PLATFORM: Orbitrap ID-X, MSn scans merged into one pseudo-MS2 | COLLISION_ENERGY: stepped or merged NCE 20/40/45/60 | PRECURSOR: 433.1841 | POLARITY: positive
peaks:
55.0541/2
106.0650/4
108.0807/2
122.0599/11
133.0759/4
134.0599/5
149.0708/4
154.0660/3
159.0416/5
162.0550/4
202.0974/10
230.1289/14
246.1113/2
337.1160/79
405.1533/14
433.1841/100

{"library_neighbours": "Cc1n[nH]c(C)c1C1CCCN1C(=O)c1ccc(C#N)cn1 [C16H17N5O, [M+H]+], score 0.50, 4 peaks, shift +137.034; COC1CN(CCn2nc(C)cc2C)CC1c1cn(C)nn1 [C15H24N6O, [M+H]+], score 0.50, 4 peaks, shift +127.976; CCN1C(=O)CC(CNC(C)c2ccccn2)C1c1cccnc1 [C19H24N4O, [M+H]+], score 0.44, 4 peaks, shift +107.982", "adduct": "[M+H]+", "formula": "C22H23F3N4O2", "precursor_ion": "C22H24F3N4O2+", "fragments": "405.1533 C20H20F3N4O2+, 230.1289 C13H16N3O+, 202.0974 C11H12N3O+", "neutral_losses": "C2H4 (ethylene) to 405.1533", "smiles": "Cc1cc(-c2nnc(C3CCC3)o2)c(C)n1CC(=O)NCc1ccccc1C(F)(F)F"}
